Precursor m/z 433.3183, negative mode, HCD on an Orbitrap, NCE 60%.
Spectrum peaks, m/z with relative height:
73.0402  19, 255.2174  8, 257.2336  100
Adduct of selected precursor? [M-H]-. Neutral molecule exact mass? 434.3257. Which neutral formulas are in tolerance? C24H42N4O3 (-0.3 ppm), C23H46O7 (+2.8 ppm), C22H47N2O4P (-4.1 ppm); 12 CHNOPSFCl formulas within 5 ppm. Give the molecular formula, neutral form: C24H42N4O3. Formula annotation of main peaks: 257.2336 C13H29N4O-. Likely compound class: Carboxylic acids and derivatives / Amino acids, peptides, and analogues. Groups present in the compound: amide; phenol; primary amine; secondary amine; benzene ring; long alkyl chain. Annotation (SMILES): CCCC(=O)NC(Cc1ccc(O)cc1)C(=O)NCCCCCCCNCCCCN. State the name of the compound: Philanthotoxin-74.
